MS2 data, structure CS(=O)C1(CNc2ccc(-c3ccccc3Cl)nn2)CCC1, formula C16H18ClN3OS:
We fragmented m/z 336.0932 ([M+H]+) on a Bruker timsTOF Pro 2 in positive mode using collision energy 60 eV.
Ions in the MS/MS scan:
strong (>30%): 107.0610 111.0001 [C6H4Cl+] 115.0549 136.0080 177.0322 178.0306 189.0219 [C10H6ClN2+] 208.0873 [C13H10N3+] 244.0645 [C13H11ClN3+]
medium (5-30%): 149.0156 206.0481 [C10H9ClN3+] 243.0561
